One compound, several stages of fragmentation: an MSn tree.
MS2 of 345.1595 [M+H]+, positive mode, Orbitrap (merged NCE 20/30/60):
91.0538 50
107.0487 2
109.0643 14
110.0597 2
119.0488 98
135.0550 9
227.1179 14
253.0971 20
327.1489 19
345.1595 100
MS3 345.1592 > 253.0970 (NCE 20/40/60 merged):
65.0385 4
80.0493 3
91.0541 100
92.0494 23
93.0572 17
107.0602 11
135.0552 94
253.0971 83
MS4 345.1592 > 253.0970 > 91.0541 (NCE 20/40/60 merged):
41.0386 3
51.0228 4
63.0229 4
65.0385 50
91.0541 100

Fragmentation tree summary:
C22H21N2O2+ -(C7H8)-> C15H13N2O2+ -(C8H6N2O2)-> C7H7+
Top-ranked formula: C22H20N2O2. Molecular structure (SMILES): c1(C(=O)Nc2cccc(NC(=O)Cc3ccccc3)c2)ccccc1C. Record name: 2-methyl-N-{3-[(phenylacetyl)amino]phenyl}benzamide.
